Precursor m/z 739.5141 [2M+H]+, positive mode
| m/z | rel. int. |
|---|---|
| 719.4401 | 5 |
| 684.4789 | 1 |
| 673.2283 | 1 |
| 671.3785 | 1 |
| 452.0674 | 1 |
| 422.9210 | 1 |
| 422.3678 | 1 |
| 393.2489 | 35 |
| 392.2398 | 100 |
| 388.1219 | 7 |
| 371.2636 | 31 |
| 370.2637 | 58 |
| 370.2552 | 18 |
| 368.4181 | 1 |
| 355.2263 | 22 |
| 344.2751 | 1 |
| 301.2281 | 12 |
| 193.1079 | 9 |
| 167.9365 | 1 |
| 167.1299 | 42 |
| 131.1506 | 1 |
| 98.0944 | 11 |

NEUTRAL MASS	369.2529
FORMULA	C21H31N5O
SMILES	CCc1ccc(C(C)(C)CNC(=O)N2CCCC(Cn3ccnn3)C2)cc1
INSTRUMENT	Bruker timsTOF Pro 2
COLLISION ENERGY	stepped 20/40/60 eV
CCS	269.4
